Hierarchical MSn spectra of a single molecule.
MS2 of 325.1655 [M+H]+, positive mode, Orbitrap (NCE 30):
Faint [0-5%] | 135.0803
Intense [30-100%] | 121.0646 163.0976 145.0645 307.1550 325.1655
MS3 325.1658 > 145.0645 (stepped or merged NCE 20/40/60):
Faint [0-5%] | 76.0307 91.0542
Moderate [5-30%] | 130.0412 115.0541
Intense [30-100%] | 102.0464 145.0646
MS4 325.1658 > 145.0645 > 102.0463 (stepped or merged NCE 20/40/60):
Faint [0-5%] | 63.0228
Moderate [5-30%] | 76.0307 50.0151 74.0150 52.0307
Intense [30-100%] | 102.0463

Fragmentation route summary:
C18H21N4O2+ -(C8H12N4O)-> C10H9O+ -(C2H3O)-> C8H6+
formula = C18H20N4O2
smiles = CCc1nc2c(NC(=O)CCc3ccc(OC)cc3)cccn2n1
name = N-{2-ETHYL-[1,2,4]TRIAZOLO[1,5-A]PYRIDIN-8-YL}-3-(4-METHOXYPHENYL)PROPANAMIDE
